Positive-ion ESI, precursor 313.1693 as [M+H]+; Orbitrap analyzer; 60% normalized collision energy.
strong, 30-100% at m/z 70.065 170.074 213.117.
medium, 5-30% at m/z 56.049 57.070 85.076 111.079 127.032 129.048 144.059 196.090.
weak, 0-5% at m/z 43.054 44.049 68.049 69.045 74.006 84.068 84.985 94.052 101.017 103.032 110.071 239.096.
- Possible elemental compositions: C14H24N4O2S (+0.1 ppm), C11H25FN4O3S (-3.6 ppm), C13H28O6S (+4.4 ppm); 13 CHNOPSFCl formulas within 5 ppm
- Determine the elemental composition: C14H24N4O2S
- Annotated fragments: 213.117 C9H17N4S+, 196.090 C9H14N3S+, 170.074 C7H12N3S+, 144.059 C5H10N3S+, 127.032 C5H7N2S+, 85.076 C4H9N2+, 70.065 C4H8N+, 57.070 C4H9+
- Anything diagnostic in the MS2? 57.070 = butyl cation
- Which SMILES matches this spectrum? CC(C)c1nnc(N2CCN(C(=O)OC(C)(C)C)CC2)s1
